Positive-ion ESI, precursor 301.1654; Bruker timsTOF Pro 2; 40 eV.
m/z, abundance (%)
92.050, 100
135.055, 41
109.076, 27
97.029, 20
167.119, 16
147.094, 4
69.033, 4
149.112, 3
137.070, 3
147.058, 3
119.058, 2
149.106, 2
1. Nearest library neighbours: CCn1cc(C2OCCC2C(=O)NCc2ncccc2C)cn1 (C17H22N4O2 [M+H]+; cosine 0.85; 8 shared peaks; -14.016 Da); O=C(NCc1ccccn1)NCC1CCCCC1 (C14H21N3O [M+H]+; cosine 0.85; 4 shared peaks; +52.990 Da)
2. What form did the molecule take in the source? [M+H]+
3. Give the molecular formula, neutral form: C16H20N4O2
4. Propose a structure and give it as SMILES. CCn1cc(C2OCCC2C(=O)NCc2ccccn2)cn1
